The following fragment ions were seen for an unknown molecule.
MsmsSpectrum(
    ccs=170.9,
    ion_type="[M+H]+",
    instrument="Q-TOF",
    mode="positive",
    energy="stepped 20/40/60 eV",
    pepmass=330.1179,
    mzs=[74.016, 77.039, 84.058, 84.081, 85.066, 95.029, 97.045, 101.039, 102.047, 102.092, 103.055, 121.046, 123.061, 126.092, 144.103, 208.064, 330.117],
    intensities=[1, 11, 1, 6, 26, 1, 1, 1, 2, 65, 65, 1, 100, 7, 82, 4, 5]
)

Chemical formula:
C15H20FNO4S
SMILES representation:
CC(c1cccc(F)c1)S(=O)(=O)CC(=O)NCC1CCCO1
